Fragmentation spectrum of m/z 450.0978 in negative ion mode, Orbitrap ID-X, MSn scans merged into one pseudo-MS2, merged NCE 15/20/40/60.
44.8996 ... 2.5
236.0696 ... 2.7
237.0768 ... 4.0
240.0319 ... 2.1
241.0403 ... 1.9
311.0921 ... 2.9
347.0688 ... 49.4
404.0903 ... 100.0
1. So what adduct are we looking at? [M+HCOO]-
2. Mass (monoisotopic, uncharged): 405.0993
3. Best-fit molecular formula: C21H16ClN5O2
4. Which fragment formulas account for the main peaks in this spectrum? 404.0903 C21H15ClN5O2-
5. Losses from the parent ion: CH2O2 (formic acid from the adduct) to 404.0903
6. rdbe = 16
7. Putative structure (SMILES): c1cc(Cl)ccc1Nc1nc2ccc(C(=O)c3ccnc(C(=O)NC)c3)cc2[nH]1
8. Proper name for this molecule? 4-{2-[(4-CHLOROPHENYL)AMINO]-1H-1,3-BENZODIAZOLE-5-CARBONYL}-N-METHYLPYRIDINE-2-CARBOXAMIDE
